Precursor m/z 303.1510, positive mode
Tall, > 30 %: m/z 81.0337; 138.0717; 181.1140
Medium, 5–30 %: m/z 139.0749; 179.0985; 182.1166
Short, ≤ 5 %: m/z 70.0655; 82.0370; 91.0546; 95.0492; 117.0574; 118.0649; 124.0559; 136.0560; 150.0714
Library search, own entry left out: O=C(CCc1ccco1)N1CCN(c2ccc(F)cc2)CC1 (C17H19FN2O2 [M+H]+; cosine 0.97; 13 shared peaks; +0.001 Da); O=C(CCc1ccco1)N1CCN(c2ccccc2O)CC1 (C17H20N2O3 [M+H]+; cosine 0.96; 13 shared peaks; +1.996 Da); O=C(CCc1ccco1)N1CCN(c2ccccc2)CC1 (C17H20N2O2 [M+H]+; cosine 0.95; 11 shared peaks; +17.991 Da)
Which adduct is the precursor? [M+H]+
Enter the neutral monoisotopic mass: 302.1431
Empirical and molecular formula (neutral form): C17H19FN2O2
What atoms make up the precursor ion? C17H20FN2O2+
Key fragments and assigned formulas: 181.1140 C10H14FN2+; 179.0985 C10H12FN2+; 138.0717 C8H9FN+; 81.0337 C5H5O+
Annotated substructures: amide; aniline nitrogen; benzene ring; piperazine; furan; aryl fluoride
Structure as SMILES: O=C(CCc1ccco1)N1CCN(c2ccccc2F)CC1
MS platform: Bruker timsTOF Pro 2
CE: 40 eV
CCS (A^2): 171.2
